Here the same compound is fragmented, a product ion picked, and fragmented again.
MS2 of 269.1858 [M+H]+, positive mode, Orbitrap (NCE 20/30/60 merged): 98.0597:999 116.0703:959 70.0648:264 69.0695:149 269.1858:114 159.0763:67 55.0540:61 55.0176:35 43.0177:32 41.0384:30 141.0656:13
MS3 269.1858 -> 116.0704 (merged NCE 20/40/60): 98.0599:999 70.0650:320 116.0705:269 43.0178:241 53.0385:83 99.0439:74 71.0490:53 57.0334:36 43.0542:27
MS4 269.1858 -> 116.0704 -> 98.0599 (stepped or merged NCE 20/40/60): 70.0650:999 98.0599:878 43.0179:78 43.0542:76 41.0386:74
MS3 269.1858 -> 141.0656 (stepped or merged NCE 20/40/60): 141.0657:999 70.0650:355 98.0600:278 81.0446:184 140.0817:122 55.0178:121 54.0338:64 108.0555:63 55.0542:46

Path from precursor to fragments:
C14H25N2O3+ -(C9H15NO)-> C5H10NO2+ -(H2O)-> C5H8NO+
C14H25N2O3+ -(C8H16O)-> C6H9N2O2+
Q: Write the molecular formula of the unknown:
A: C14H24N2O3
Q: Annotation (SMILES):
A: C(C)(NC(=O)NC1CC(C(=O)O)C1)C1CCCCC1
